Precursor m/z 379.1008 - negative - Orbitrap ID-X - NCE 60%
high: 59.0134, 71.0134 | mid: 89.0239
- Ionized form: [M+Cl]-
- Composition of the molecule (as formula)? C12H24O11
- Give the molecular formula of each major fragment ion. 89.0239 C3H5O3-; 71.0134 C3H3O2-; 59.0134 C2H3O2-
- Total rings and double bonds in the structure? 1
- What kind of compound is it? Lipids and lipid-like molecules > Fatty Acyls > Fatty acyl glycosides
- How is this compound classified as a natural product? Carbohydrates / Saccharides / Disaccharides
- Suggested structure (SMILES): OCC(O)C(O)C(OC1OC(CO)C(O)C(O)C1O)C(O)CO
- Organisms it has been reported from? Helianthus annuus
